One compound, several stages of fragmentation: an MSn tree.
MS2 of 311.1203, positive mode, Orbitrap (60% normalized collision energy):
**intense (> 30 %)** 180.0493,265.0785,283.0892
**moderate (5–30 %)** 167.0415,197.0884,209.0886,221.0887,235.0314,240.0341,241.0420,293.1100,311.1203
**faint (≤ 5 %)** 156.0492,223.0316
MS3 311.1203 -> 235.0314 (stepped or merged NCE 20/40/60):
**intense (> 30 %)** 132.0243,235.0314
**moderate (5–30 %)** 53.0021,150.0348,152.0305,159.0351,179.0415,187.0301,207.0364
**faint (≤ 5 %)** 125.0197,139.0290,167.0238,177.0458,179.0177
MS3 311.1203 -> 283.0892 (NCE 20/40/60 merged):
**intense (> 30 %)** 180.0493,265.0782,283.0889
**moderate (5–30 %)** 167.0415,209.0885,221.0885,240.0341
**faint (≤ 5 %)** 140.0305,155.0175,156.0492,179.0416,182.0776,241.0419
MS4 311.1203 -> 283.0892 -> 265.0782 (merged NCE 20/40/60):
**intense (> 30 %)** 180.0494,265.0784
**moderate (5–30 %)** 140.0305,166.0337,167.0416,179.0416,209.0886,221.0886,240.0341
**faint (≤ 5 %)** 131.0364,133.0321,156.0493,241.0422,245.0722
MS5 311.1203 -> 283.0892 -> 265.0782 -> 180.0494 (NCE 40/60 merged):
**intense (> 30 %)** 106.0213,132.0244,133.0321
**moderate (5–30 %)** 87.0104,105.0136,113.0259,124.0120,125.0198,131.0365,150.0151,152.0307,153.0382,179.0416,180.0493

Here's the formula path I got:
C15H17F2N2O3+ -(C4H12O)-> C11H5F2N2O2+
C15H17F2N2O3+ -(C2H4)-> C13H13F2N2O3+ -(H2O)-> C13H11F2N2O2+
1. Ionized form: [M+H]+
2. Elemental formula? C15H16F2N2O3
3. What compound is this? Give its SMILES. CCCNc1c(F)cc2c(=O)c(C(=O)O)cn(CC)c2c1F
